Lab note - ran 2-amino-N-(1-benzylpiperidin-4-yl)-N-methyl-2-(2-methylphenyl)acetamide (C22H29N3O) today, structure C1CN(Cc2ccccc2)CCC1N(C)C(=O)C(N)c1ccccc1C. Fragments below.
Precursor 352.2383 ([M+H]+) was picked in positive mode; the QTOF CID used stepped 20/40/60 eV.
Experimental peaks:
Abundant, > 30 %: [91.056 [C7H7+] 120.082 [C8H10N+] 172.113 [C12H14N+] 174.129 [C12H16N+] 352.240 [C22H30N3O+]]
Less abundant, 5–30 %: [93.071 [C7H9+] 146.097 [C10H12N+] 203.155 [C13H19N2+] 205.171 [C13H21N2+] 335.213 [C22H27N2O+]]
Low abundance, ≤ 5 %: [84.082 [C5H10N+] 105.071 [C8H9+] 125.108 [C7H13N2+] 202.123 [C13H16NO+] 216.139 [C14H18NO+] 307.218 [C21H27N2+]]
CCS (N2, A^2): 185.8
